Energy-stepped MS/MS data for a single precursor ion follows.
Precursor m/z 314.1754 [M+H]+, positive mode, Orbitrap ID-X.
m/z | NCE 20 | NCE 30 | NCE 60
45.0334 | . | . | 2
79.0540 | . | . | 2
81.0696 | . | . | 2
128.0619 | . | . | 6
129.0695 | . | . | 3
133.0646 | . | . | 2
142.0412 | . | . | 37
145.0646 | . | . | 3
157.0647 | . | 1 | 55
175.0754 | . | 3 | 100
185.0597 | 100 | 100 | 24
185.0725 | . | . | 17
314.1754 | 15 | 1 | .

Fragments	185.0597 C12H9O2+; 157.0647 C11H9O+; 142.0412 C10H6O+
Formula	C19H23NO3
Smiles	COCC1CCN(C(=O)c2ccc3ccc(OC)cc3c2)CC1
